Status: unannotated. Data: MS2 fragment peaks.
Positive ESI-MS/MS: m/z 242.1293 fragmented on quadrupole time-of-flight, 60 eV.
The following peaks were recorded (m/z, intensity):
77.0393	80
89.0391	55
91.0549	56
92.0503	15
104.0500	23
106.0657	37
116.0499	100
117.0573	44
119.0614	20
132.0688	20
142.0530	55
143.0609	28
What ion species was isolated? [M+H]+
Formula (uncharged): C14H15N3O
Which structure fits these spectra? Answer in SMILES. O=C(Nc1ccn(-c2ccccc2)n1)C1CCC1
